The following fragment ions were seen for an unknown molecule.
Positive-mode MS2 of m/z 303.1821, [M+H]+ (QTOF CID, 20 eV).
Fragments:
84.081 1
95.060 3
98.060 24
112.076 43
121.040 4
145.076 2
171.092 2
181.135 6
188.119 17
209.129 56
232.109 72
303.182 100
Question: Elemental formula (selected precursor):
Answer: C16H23N4O2+
Question: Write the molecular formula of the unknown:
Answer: C16H22N4O2
Question: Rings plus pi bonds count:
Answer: 8
Question: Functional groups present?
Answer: amide, urea, pyridine, piperidine, pyrrolidine
Question: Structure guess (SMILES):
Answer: O=C(Nc1ccccn1)C1CCN(C(=O)N2CCCC2)CC1
